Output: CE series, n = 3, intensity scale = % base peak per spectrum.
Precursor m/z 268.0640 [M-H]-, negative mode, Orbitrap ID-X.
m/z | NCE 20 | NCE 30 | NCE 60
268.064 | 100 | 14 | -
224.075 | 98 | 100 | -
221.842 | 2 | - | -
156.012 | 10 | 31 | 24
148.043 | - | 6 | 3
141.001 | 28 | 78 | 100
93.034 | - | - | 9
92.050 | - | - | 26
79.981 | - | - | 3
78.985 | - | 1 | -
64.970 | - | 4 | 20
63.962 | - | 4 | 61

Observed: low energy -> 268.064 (C12H14NO4S-) base peak; high energy -> 141.001 (C6H5O2S-) base peak.
{"formula": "C12H15NO4S", "smiles": "O=C(O)C1CCN(S(=O)(=O)c2ccccc2)CC1"}
